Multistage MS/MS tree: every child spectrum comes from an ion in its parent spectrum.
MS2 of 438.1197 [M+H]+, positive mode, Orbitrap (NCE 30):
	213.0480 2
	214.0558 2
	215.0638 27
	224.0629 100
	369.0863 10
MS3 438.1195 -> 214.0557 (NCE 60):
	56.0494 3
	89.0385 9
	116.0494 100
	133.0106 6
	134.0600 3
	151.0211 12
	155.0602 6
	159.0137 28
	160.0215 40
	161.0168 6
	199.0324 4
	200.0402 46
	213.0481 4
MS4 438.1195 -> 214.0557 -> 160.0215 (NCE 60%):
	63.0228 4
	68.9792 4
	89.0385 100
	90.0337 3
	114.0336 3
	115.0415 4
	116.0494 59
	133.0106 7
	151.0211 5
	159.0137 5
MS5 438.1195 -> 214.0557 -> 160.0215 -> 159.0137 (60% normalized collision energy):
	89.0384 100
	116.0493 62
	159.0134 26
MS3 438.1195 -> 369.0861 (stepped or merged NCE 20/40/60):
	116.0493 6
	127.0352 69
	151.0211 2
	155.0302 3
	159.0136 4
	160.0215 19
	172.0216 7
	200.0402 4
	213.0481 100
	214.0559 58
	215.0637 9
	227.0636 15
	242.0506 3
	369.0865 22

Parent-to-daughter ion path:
C22H18F2N5OS+ -(C2H3N3)-> C20H15F2N2OS+
1. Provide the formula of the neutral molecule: C22H17F2N5OS
2. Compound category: Benzenoids > Benzene and substituted derivatives > Phenylpropanes
3. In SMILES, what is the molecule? c1cc(-c2csc(C(C)C(O)(Cn3cncn3)c3cc(F)ccc3F)n2)ccc1C#N
4. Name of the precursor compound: Isavuconazole
